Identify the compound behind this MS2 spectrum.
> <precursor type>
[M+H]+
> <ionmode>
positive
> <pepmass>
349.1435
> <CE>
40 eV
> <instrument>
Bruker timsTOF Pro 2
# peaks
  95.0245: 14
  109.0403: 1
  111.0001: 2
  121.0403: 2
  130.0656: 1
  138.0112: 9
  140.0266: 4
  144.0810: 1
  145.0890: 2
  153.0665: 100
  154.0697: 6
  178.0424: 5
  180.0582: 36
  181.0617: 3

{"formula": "C17H21ClN4O2", "smiles": "COCCn1ccc(C(=O)NC2CCN(c3ccc(Cl)cc3)C2)n1"}
